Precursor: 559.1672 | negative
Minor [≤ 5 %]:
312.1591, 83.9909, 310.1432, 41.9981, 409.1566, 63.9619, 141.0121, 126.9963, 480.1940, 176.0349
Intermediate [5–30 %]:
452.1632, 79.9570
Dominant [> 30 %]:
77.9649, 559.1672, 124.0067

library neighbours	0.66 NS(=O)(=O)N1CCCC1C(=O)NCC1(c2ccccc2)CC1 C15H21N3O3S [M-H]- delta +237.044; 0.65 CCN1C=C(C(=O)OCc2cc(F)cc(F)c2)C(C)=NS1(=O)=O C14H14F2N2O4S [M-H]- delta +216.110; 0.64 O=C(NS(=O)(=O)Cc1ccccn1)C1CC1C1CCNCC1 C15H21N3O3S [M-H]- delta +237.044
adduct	[M-H]-
candidate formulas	C19H38Cl2F3N4O3PS (+2.4 ppm), C26H32N4O6S2 (-3.3 ppm), C22H37Cl2F2N4O2PS (+4.4 ppm); 332 CHNOPSFCl formulas within 5 ppm
formula	C26H32N4O6S2
fragments	452.1632 C24H26N3O4S-, 79.9570 O3S-, 77.9649 NO2S-
smiles	CCNS(=O)(=O)NC(=O)c1csc(CN(CCCc2ccccc2)C(=O)c2cc(OC)c(C)c(OC)c2)n1
instrument	Orbitrap ID-X
collision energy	stepped or merged NCE 20/30/60
